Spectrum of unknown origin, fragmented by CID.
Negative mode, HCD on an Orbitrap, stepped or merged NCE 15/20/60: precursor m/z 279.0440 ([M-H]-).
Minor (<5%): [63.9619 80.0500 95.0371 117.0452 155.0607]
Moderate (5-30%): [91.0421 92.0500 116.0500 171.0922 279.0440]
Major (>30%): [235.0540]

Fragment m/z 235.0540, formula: C11H11N2O2S-
Give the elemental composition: C12H12N2O4S
Total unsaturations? 8
Structure, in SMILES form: c1(S(=O)(=O)Nc2ccccc2)cc(C(=O)O)n(C)c1
